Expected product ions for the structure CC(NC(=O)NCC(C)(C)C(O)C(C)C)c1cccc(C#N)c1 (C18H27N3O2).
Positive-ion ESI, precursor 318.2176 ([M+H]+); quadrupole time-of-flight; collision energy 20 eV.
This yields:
+++ (above 30% of base peak):
128.1443 [C8H18N+],300.2084 [C18H26N3O+]
++ (5-30%):
111.1177 [C8H15+],146.1546 [C8H20NO+],190.0981 [C10H12N3O+],318.2182 [C18H28N3O2+]
+ (below 5%):
202.0989 [C11H12N3O+],244.1444 [C14H18N3O+]
CCS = 179.7
